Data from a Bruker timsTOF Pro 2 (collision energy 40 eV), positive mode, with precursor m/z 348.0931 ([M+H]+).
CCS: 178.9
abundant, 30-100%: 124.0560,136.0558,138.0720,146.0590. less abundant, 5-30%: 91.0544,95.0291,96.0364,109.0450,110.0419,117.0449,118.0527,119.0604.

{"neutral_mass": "347.0852", "formula": "C15H14FN5O2S", "fragments": "138.0720 C8H9FN+; 136.0558 C8H7FN+; 124.0560 C7H7FN+", "diagnostic_ions": "109.0450 = fluorobenzyl", "smiles": "CCN(c1cccc(F)c1)S(=O)(=O)c1cccc(-n2cnnn2)c1", "name": "N-ethyl-N-(3-fluorophenyl)-3-(1H-1,2,3,4-tetrazol-1-yl)benzene-1-sulfonamide"}
